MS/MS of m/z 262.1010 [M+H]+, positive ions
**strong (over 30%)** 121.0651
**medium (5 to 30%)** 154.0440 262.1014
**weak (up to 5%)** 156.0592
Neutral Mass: 261.0936
Candidate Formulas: C7H14F3N3O4 (+0.3 ppm), C13H15N3OS (+0.5 ppm), C8H15F4N3S (+5.5 ppm), C11H20NO2PS (-5.8 ppm), C14H16NO2P (+7.1 ppm); 23 CHNOPSFCl formulas within 10 ppm
Formula: C13H15N3OS
Fragments: 154.0440 C6H8N3S+; 121.0651 C8H9O+
Smiles: COc1ccc(CSc2nnc(C3CC3)[nH]2)cc1
Name: 3-cyclopropyl-5-{[(4-methoxyphenyl)methyl]sulfanyl}-4H-1,2,4-triazole
Instrument: Bruker timsTOF Pro 2
Collision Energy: 20 eV
Ccs: 155.2
